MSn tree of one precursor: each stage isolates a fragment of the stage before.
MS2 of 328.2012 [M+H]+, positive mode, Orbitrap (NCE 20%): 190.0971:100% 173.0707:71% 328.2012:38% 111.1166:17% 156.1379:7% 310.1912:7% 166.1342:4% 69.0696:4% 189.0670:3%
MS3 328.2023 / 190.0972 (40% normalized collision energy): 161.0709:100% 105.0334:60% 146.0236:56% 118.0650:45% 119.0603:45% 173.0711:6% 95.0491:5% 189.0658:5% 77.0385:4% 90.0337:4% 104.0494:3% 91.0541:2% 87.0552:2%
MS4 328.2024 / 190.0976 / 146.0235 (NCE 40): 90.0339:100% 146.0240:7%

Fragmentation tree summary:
C19H26N3O2+, minus C9H14O gives C10H12N3O+
Composition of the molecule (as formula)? C19H25N3O2. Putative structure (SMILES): CC1(C)CCC(C(=O)NCCc2nnc(-c3ccccc3)o2)CC1.
